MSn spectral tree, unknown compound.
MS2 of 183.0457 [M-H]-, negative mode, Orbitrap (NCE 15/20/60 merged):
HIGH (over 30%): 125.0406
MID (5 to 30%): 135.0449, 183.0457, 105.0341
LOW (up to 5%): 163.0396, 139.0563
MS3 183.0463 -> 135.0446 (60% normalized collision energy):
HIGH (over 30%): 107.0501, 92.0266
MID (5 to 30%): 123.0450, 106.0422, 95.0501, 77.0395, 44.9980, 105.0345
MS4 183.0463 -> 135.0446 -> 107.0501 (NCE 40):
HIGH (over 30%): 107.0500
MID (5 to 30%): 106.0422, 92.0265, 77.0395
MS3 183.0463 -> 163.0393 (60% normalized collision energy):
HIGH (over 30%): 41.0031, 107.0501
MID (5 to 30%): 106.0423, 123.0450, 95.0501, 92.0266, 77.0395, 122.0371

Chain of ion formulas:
C9H8FO3- -(CHFO)-> C8H7O2- -(CO)-> C7H7O-
C9H8FO3- -(FH)-> C9H7O3-
MolecularFormula:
C9H9FO3
Tentative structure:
Cc1ccc(F)c(OCC(=O)O)c1
